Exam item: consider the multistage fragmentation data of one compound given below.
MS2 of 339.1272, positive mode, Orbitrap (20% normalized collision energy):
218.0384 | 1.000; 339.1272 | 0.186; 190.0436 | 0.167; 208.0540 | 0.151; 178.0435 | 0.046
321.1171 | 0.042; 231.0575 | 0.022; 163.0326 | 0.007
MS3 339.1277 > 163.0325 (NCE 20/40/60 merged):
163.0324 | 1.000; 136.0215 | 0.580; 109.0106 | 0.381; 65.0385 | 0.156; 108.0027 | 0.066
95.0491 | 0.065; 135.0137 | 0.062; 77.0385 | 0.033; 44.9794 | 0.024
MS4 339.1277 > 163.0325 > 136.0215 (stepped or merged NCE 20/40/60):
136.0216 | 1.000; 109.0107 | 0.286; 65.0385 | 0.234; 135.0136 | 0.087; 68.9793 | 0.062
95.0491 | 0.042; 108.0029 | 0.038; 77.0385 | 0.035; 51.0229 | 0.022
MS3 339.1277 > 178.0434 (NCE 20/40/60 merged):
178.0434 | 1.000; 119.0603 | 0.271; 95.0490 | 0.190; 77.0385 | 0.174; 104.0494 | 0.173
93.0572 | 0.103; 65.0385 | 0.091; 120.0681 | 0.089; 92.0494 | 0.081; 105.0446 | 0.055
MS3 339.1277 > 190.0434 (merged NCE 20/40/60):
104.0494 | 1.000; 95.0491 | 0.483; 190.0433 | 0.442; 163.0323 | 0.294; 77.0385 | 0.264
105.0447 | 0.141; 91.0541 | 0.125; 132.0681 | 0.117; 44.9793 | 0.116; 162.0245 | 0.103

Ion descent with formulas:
C18H19N4OS+ -(C10H11NO)-> C8H8N3S+
C18H19N4OS+ -(C9H11NO)-> C9H8N3S+
adduct: [M+H]+
formula: C18H18N4OS
smiles: CCc1cccc(NC(=O)CSc2ncnn2-c2ccccc2)c1
